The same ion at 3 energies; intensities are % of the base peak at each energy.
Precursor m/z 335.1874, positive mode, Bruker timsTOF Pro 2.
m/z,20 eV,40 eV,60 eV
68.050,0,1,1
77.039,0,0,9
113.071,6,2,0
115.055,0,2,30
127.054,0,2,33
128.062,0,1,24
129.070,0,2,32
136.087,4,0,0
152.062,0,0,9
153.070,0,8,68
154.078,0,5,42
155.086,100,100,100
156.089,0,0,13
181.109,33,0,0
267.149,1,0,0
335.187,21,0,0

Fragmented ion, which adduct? [M+H]+. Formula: C20H22N4O. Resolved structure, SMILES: n1(C2CN(CC(=O)NC(C)c3ccc4ccccc4c3)C2)cccn1.
